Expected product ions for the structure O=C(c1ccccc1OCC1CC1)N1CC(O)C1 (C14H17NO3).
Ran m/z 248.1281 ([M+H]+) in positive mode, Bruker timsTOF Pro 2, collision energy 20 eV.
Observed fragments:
dominant, > 30 %: [194.0816 [C10H12NO3+]]
intermediate, 5–30 %: [248.1285 [C14H18NO3+]; 175.0759 [C11H11O2+]; 121.0289 [C7H5O2+]]
minor, ≤ 5 %: [206.0813 [C11H12NO3+]; 147.0807 [C10H11O+]; 133.0292 [C8H5O2+]]
Collision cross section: 155.0
